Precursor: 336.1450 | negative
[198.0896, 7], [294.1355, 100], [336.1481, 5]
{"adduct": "[M-H]-", "formula": "C18H19N5O2", "groups": "amide; nitrile; benzene ring; pyrrolidine; pyrazole", "smiles": "CC(=O)N1CCCC1C(=O)Nc1cc(C)n(-c2cccc(C#N)c2)n1", "instrument": "Bruker timsTOF Pro 2", "collision_energy": "20 eV", "ccs": "204.4"}
